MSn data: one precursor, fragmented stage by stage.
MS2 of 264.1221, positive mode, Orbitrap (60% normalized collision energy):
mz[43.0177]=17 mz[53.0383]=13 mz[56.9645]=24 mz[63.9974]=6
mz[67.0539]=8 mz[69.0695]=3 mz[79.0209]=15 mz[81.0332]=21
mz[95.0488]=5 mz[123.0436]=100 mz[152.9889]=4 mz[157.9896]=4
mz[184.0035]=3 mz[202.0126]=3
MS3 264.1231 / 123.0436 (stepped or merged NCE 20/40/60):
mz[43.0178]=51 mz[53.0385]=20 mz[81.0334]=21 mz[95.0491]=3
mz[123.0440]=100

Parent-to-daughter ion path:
C14H18NO4+, minus C7H11NO2 gives C7H7O2+
What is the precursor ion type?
[M+H-H2O]+
What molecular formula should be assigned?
C14H19NO5
Compound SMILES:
Cc1cc(C(=O)NCC2(C(=O)O)CCOCC2)c(C)o1
